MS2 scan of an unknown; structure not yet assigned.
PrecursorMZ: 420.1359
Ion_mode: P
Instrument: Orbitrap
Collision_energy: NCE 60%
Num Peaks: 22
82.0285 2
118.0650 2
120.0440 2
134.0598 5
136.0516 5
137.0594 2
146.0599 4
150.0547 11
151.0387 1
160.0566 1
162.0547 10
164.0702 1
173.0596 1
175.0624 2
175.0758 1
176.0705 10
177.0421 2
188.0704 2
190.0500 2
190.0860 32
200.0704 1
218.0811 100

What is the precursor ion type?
[M+H]+
Molecular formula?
C20H19F2N3O5
What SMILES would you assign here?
c1cc(NC(=O)NC2CC(=O)N(c3ccc4c(c3)OCCO4)C2)ccc1OC(F)F
